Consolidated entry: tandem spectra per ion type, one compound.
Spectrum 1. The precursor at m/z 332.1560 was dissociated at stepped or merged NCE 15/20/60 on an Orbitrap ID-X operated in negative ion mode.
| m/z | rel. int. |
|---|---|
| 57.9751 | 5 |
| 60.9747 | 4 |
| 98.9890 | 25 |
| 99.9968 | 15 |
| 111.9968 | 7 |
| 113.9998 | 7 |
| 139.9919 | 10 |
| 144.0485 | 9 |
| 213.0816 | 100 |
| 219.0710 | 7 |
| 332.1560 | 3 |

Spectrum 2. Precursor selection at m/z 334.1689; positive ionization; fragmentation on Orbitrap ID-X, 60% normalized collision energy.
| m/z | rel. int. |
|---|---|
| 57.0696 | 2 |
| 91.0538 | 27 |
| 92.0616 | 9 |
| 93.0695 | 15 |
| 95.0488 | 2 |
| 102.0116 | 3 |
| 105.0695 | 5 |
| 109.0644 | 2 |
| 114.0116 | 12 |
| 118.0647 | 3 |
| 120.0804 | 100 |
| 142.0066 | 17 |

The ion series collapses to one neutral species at 333.1633 from 332.1560 as [M-H]-; 333.1616 from 334.1689 as [M+H]+.
Formula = C16H23N5OS
Fragments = from the [M-H]- precursor, 213.0816 C8H13N4OS-, 144.0485 C6H10NOS-, 139.9919 C4H2N3OS-, 99.9968 C2H2N3S-, 98.9890 C2HN3S-
Smiles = Cc1ccc(CNn2cnnc2SCC(=O)NC(C)(C)C)cc1
